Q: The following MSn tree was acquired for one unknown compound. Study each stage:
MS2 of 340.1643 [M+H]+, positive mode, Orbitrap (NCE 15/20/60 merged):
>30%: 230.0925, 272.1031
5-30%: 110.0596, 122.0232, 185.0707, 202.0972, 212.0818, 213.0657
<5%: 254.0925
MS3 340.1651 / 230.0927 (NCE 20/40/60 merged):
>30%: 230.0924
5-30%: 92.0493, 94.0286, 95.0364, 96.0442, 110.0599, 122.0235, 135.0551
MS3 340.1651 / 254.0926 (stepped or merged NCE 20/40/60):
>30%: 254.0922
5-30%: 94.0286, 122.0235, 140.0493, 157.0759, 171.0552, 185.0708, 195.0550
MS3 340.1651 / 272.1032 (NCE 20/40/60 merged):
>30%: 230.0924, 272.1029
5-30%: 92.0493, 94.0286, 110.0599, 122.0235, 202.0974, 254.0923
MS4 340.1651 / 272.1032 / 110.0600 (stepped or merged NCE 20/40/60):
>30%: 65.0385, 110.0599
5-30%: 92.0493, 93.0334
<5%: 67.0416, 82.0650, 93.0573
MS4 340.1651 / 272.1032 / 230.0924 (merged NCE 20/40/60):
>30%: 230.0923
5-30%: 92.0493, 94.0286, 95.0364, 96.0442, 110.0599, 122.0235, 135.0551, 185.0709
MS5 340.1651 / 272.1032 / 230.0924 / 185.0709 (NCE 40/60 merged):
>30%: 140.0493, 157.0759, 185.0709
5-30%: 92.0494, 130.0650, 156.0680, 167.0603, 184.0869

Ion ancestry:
C19H22N3O3+, minus C7H10O gives C12H12N3O2+
C19H22N3O3+, minus C5H10O gives C14H12N3O2+
C19H22N3O3+, minus C5H8 gives C14H14N3O3+, minus C2H2O gives C12H12N3O2+, minus CH3NO gives C11H9N2O+
Question: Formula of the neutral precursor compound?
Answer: C19H21N3O3
Question: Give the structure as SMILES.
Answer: c1(NC(=O)c2ccnc(OC3CCCC3)c2)cccc(NC(C)=O)c1
